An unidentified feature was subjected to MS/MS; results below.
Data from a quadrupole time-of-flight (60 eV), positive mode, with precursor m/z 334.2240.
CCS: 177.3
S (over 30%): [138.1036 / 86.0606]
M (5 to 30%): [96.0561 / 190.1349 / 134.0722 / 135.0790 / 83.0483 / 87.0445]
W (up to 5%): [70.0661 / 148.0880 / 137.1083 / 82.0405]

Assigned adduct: [M+H]+. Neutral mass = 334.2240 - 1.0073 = 333.2167 Da.
Got 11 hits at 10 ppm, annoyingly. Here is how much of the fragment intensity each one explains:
C17H27N5O2 +0.7 ppm, 100%
C14H28FN5O3 -2.7 ppm, 98%
C12H28ClN9 +3.3 ppm, 96%
C15H32N3O3P -4.2 ppm, 98%
Parsimony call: C17H27N5O2 (+0.7 ppm, RDBE 7) beats C14H28FN5O3, which covers the fragments equally but needs more heteroatom kinds.
Consistent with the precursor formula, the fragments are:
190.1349 C11H16N3+, loss of C6H12N2O2
148.0880 C8H10N3+, loss of C9H18N2O2
138.1036 C7H12N3+, loss of C10H16N2O2
137.1083 C8H13N2+, loss of C9H15N3O2
134.0722 C7H8N3+, loss of C10H20N2O2
96.0561 C4H6N3+, loss of C13H22N2O2
86.0606 C4H8NO+, loss of C13H20N4O
83.0483 C5H7O+, loss of C12H21N5O
70.0661 C4H8N+, loss of C13H20N4O2; pyrrolinium (proline/pyrrolidine immonium)
This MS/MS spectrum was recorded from CC(=O)NCCCC(=O)N1CCCC1c1nnc2n1CCCCC2, which has the formula C17H27N5O2.
